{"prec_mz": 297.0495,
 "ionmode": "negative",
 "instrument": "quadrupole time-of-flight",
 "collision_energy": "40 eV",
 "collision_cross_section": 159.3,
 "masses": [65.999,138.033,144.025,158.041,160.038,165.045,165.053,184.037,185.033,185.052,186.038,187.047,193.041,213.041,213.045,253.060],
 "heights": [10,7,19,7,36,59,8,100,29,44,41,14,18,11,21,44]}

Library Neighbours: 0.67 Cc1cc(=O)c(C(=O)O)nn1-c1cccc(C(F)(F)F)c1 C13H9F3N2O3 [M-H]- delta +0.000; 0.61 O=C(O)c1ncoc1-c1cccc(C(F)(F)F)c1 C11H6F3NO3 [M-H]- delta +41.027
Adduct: [M-H]-
Formula: C13H9F3N2O3
Smiles: Cc1cc(=O)c(C(=O)O)nn1-c1ccccc1C(F)(F)F
